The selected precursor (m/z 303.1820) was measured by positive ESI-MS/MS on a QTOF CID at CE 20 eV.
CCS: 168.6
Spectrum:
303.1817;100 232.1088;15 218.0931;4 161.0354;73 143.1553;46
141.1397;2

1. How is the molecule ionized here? [M+H]+
2. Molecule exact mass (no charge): 302.1743
3. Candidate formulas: C8H24ClFN8O (+0.5 ppm), C16H22N4O2 (+1.5 ppm), C13H26ClF3N2 (+3.5 ppm), C11H22F4N4O (+5.8 ppm); 16 CHNOPSFCl formulas within 10 ppm
4. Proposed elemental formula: C16H22N4O2
5. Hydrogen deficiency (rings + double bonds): 8
6. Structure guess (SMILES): CCC1CN(C)CCCN1C(=O)c1cc(-c2ccoc2)n[nH]1
7. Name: 2-ethyl-1-[3-(furan-3-yl)-1H-pyrazole-5-carbonyl]-4-methyl-1,4-diazepane
